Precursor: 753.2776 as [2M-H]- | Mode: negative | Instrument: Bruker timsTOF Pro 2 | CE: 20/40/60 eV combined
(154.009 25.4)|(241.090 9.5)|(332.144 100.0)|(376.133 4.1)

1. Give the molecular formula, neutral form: C18H23N3O4S
2. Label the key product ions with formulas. 376.133 C18H22N3O4S-; 332.144 C17H22N3O2S-; 154.009 C5H4N3OS-
3. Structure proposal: Cc1cc(NS(=O)(=O)c2ccc(CC(=O)O)cc2)nn1C1CCCCC1
